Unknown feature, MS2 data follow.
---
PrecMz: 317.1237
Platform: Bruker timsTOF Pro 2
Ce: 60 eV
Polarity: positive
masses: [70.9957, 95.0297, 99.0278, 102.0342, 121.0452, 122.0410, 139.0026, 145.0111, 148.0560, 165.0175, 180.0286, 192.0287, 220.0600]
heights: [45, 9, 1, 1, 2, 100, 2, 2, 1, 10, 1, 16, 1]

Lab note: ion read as [M+H]+, so M = 317.1237 - 1.0073 = 316.1164 Da.
52 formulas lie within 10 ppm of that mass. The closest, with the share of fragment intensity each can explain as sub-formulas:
C13H18F2N4OS -1.6 ppm, 100%
C16H17FN4S +2.0 ppm, 100%
C13H15F3N4O2 +5.4 ppm, 99%
Tie-break: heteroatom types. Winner C16H17FN4S (+2.0 ppm, RDBE 10); runner-up C13H18F2N4OS needs more element kinds.
So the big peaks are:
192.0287 C10H7FNS+, loss of C6H11N3
95.0297 C6H4F+, loss of C10H14N4S
Putative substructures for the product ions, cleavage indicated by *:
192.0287 *Cc1csc(-c2ccc(F)cc2)n1
95.0297 *c1ccc(F)cc1
Annotation: c1(-c2ccc(F)cc2)nc(CNC(C)Cn2cccn2)cs1, C16H17FN4S
